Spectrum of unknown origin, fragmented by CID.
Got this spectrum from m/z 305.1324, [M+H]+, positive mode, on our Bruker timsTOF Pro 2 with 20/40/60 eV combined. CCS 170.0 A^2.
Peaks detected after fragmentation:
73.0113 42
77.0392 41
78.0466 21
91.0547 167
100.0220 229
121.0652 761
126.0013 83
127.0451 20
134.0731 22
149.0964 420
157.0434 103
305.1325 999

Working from [M+H]+: M = 305.1324 - 1.0073 = 304.1251 Da.
Mass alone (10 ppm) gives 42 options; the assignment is C16H20N2O2S, error +1.9 ppm, RDBE 8.
The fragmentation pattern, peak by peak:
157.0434 C6H9N2OS+, loss of C10H12O
149.0964 C10H13O+, loss of C6H8N2OS
121.0652 C8H9O+, loss of C8H12N2OS; methoxybenzyl
100.0220 C4H6NS+, loss of C12H15NO2
91.0547 C7H7+, loss of C9H14N2O2S; benzyl/tropylium
We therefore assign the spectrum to COc1ccc(CC(C)N(C)C(=O)c2scnc2C)cc1, a compound of formula C16H20N2O2S.
